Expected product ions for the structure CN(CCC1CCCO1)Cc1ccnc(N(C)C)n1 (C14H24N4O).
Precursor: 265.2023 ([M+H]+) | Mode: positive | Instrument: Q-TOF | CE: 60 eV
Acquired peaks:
5-30%: 109.0769, 94.0530 [C5H6N2+], 109.0638 [C7H9O+], 97.0767, 107.0609 [C6H7N2+], 151.0994 [C7H11N4+], 71.0619 | >30%: 124.0873 [C6H10N3+], 136.0874 [C7H10N3+], 122.0714 [C6H8N3+], 80.0499 [C5H6N+], 95.0612 [C5H7N2+], 93.0457 [C5H5N2+], 81.0454 [C4H5N2+], 138.1033 [C7H12N3+]
